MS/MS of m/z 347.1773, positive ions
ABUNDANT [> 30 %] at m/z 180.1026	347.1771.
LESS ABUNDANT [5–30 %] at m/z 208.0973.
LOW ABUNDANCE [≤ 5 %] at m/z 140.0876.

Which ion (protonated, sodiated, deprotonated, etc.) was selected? [M+H]+. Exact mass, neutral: 346.1693. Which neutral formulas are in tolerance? C19H23FN2O3 (+2.2 ppm), C18H28ClFO3 (-3.1 ppm), C19H26N2O2S (-4.3 ppm), C16H24F6O (-9.0 ppm), C9H27ClN8O2S (+9.8 ppm); 57 CHNOPSFCl formulas within 10 ppm. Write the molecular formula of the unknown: C19H23FN2O3. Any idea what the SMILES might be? CC(C(=O)NCCc1cccc(F)c1)N1C(=O)C2CCCCC2C1=O. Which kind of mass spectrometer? Bruker timsTOF Pro 2. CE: 20 eV. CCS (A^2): 178.8.
